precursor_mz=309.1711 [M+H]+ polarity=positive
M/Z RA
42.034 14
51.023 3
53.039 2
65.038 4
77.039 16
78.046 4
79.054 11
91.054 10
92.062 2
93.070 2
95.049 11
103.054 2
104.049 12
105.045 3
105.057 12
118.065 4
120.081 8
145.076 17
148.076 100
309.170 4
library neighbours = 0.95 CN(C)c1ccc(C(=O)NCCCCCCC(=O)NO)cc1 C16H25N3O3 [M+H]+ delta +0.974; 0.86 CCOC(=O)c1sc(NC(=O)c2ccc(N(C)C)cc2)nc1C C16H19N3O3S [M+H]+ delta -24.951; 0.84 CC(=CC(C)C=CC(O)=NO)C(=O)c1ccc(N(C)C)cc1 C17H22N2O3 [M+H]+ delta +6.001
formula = C18H20N4O
groups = amide; aniline nitrogen; benzene ring; pyrazole
smiles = CN(C)c1ccc(C(=O)NCc2nn(C)c3ccccc23)cc1
name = 4-(DIMETHYLAMINO)-N-[(1-METHYL-1H-INDAZOL-3-YL)METHYL]BENZAMIDE
instrument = Orbitrap ID-X, MSn scans merged into one pseudo-MS2
collision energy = NCE 15/20/40/60 merged
